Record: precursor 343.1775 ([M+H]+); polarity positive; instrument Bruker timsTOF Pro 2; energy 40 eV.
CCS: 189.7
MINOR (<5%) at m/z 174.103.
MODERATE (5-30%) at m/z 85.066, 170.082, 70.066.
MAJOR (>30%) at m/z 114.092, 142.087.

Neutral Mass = 342.1692
Candidate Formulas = C18H22N4O3 (+3.0 ppm), C18H30O2S2 (+4.4 ppm), C10H26N6O5S (+4.9 ppm), C17H26O7 (+6.9 ppm), C15H23F5N2O (-8.3 ppm); 46 CHNOPSFCl formulas within 10 ppm
Formula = C18H22N4O3
Smiles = Cc1ccccc1-c1cc(NC(=O)CN2CCCCC(O)C2=O)[nH]n1
